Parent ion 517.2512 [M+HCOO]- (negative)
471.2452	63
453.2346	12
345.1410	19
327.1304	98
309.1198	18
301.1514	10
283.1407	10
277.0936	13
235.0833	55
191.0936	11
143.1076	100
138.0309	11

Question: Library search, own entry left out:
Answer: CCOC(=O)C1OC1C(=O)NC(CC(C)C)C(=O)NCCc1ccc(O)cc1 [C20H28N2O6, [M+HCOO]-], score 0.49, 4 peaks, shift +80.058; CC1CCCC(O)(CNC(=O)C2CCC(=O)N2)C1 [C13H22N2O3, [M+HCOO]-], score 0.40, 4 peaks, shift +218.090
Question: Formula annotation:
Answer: C21H36N4O8
Question: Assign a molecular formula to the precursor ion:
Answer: C22H37N4O10-
Question: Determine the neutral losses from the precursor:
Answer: CH2O2 (formic acid from the adduct) to 471.2452
Question: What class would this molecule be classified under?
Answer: Fatty acid esters
Question: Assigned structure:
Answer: CCCCCCCC(=O)OCC(O)C(OC)C1OC(C(=O)O)=CC(N=C(N)N)C1NC(C)=O
Question: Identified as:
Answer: Laninamivir octanoate
Question: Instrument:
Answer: Orbitrap ID-X
Question: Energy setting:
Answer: 20% (normalized)
